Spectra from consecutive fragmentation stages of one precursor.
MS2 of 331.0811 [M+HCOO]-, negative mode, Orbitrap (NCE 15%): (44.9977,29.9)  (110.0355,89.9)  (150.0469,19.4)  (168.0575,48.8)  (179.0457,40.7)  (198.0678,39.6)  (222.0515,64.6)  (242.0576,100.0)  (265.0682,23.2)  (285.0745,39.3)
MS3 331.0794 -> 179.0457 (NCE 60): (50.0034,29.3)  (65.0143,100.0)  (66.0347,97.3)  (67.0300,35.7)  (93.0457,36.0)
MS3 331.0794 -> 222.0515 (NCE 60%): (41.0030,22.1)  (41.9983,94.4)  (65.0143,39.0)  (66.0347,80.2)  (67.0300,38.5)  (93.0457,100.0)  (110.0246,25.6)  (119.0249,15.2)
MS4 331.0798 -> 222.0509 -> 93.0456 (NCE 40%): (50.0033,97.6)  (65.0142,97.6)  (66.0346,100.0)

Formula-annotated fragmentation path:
C10H12FN6O6- -(CH4FN3O2)-> C9H8N3O4-
Best-fit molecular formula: C9H11FN6O4. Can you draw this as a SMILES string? [N-]=[N+]=NC1(CO)OC(n2ccc(N)nc2=O)C(F)C1O. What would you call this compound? Azvudine.
